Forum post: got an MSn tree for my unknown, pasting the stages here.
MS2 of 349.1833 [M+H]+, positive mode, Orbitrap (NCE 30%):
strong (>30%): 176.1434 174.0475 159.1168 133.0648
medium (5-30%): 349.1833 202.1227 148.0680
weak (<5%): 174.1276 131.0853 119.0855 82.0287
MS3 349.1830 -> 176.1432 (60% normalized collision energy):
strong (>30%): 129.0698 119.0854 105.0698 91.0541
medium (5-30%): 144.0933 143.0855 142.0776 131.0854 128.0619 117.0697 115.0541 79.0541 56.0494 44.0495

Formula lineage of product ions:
C18H23F2N4O+ -(C6H5F2N3O)-> C12H18N+
Question: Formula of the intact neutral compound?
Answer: C18H22F2N4O
Question: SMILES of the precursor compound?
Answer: Cc1cc(C)cc(C2CCN(C(=O)Nc3cnn(CC(F)F)c3)C2)c1
